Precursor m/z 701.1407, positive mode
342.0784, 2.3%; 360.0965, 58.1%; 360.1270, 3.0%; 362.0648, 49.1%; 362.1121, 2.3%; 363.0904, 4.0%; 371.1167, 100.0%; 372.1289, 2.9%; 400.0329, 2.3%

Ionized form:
[2M+Na]+
Formula:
C13H16F3NO4S
Instrument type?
Bruker timsTOF Pro 2
Which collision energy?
20 eV
Collision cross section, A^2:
239.5
